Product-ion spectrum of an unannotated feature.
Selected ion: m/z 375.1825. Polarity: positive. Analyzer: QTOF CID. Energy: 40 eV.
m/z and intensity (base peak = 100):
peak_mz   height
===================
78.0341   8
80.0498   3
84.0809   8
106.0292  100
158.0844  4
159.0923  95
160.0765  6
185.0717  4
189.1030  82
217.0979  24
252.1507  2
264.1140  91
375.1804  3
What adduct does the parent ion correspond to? [M+H]+. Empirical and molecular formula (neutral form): C22H22N4O2. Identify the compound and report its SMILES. Cc1ccc(NC(=O)C2CCCCN2C(=O)c2cccnc2)c2cccnc12. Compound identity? N-(8-methylquinolin-5-yl)-1-(pyridine-3-carbonyl)piperidine-2-carboxamide.
